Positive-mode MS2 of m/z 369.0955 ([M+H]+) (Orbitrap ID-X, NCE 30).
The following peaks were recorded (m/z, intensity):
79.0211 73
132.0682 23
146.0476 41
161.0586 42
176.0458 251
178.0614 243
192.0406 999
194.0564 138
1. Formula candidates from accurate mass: C9H9F5N10O (+0.3 ppm), C13H18F6O3S (+0.4 ppm), C12H8F4N10 (+3.5 ppm), C16H12N6O5 (+3.5 ppm); 72 CHNOPSFCl formulas within 5 ppm
2. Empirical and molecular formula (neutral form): C16H12N6O5
3. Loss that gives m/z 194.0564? C8H5N3O2
4. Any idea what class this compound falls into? Organoheterocyclic compounds / Benzimidazoles
5. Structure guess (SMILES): n1c(COCc2nc3ccc([N+](=O)[O-])cc3[nH]2)[nH]c2cc([N+](=O)[O-])ccc12
